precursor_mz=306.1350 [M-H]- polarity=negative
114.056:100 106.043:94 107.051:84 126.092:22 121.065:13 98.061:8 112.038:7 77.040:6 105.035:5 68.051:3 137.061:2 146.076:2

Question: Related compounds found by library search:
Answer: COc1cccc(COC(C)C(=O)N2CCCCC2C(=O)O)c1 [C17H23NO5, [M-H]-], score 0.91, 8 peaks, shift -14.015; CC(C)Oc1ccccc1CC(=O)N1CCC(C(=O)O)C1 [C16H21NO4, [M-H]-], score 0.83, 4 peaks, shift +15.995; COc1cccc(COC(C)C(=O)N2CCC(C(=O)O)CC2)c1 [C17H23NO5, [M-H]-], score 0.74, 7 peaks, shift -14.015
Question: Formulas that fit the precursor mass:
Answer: C16H21NO5 (+1.0 ppm), C11H21F4NO4 (+5.2 ppm), C14H26FNOS2 (-5.6 ppm), C14H20F3NO3 (+8.9 ppm), C16H22ClN3O (-9.3 ppm); 25 CHNOPSFCl formulas within 10 ppm
Question: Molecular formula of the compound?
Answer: C16H21NO5
Question: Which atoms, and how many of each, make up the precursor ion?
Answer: C16H20NO5-
Question: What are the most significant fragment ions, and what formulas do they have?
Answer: 114.056 C5H8NO2-; 107.051 C7H7O-; 106.043 C7H6O-
Question: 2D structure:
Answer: COc1cccc(COC(C)C(=O)N2CCCC2C(=O)O)c1
Question: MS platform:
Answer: Bruker timsTOF Pro 2
Question: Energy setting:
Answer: 40 eV
Question: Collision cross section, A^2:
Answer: 171.3
